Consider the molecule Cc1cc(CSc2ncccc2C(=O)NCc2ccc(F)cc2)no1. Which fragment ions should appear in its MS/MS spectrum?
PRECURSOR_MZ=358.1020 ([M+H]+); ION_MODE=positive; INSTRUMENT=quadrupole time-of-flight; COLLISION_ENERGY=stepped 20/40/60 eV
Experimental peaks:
INTENSE, above 30% of base peak at m/z 109.045 [C7H6F+] / 233.039 [C11H9N2O2S+] / 358.102 [C18H17FN3O2S+].
MODERATE, 5-30% at m/z 83.029 / 110.006 [C5H4NS+] / 138.002 / 153.012 / 191.028.
